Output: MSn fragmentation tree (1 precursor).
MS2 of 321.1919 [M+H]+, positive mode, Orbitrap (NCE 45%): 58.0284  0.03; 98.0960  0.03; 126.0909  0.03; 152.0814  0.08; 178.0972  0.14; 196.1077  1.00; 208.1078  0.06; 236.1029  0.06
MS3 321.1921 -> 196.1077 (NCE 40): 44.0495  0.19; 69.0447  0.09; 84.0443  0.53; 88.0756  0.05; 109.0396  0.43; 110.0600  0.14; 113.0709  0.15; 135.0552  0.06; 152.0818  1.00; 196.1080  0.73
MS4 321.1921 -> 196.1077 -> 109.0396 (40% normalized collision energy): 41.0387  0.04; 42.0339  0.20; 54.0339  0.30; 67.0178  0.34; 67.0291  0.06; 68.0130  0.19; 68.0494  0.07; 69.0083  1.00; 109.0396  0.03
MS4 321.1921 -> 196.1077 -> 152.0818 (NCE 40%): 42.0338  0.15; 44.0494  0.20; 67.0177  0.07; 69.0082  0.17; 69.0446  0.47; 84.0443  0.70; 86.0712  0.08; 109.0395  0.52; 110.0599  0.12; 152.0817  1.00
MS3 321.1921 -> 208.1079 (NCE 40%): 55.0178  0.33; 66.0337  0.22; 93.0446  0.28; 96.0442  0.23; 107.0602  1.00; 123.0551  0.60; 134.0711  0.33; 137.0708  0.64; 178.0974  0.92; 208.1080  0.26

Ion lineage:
C16H25N4O3+ -(C7H11NO)-> C9H14N3O2+ -(C4H9NO)-> C5H5N2O+
C16H25N4O3+ -(C7H11NO)-> C9H14N3O2+ -(C2H4O)-> C7H10N3O+
C16H25N4O3+ -(C6H11NO)-> C10H14N3O2+
formula	C16H24N4O3
smiles	n1c(C)cc(=O)n(CC(=O)NC2CCCC2)c1N1CCOCC1
